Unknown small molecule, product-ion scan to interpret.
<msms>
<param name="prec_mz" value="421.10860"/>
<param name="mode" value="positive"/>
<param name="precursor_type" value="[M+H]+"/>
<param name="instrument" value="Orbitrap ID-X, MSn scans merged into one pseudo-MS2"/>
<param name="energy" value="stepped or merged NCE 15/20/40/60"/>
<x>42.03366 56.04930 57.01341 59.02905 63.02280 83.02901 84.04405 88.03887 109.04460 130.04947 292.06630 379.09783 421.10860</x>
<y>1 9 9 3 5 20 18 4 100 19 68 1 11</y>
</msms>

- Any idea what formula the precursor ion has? C17H18FN6O4S+
- Note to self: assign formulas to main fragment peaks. 292.06630 C12H11FN5OS+, 130.04947 C5H8NO3+, 109.04460 C7H6F+
- Determine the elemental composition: C17H17FN6O4S
- How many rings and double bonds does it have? 12
- SMILES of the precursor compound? CC(=O)NC(CSc1nc2c(=O)[nH]c(N)nc2n1Cc1ccc(F)cc1)C(=O)O
